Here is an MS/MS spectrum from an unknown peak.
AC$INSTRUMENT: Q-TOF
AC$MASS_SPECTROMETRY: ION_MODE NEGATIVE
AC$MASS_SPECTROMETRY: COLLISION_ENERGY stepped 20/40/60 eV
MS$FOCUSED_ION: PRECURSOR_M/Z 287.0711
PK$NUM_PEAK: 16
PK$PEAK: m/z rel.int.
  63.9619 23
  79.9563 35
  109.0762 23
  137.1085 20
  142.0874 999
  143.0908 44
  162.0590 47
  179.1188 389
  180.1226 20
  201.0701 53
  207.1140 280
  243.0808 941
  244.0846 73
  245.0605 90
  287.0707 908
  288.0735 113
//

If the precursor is [M-H]-, then M = 287.0711 + 1.0073 = 288.0784 Da.
Of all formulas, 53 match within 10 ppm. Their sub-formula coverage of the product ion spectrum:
C11H16N2O5S +1.3 ppm, 88%
C9H18F2N2O2S2 +2.1 ppm, 67%
C13H13N4O2P +2.7 ppm, 62%
The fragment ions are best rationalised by C11H16N2O5S (delta +1.3 ppm, RDBE 5).
Consistent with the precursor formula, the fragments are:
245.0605 C9H13N2O4S-, loss of C2H2O
243.0808 C10H15N2O3S-, loss of carbon dioxide (CO2)
201.0701 C8H13N2O2S-, loss of C3H2O3
162.0590 C6H12NO2S-, loss of C5H3NO3
142.0874 C7H12NO2-, loss of C4H3NO3S
79.9563 O3S-, loss of C11H15N2O2
Output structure CC1CCC(C(=O)O)CN1S(=O)(=O)Cc1ccon1, formula C11H16N2O5S.
